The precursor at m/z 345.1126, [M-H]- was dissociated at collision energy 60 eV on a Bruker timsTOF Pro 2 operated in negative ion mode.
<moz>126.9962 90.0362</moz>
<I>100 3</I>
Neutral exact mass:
346.1197
Formula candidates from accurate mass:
C17H19ClN4O2 (+0.6 ppm), C17H21F3O2S (-4.5 ppm), C15H23O7P (+5.0 ppm), C12H21F3N2O4S (+7.1 ppm), C11H26N2O6S2 (-9.7 ppm); 88 CHNOPSFCl formulas within 10 ppm
State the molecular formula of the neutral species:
C17H19ClN4O2
Resolved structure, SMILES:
O=C(COc1ccccc1Cl)NC1CCCN(c2cccnn2)C1
